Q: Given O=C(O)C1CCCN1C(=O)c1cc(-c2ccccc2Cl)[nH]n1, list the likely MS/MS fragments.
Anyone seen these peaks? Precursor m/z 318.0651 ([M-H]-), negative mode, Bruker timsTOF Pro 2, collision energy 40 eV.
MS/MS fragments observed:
High (30-100%): m/z 238.0985 274.0751
Mid (5-30%): m/z 177.0225 246.0433
Low (0-5%): m/z 204.0096
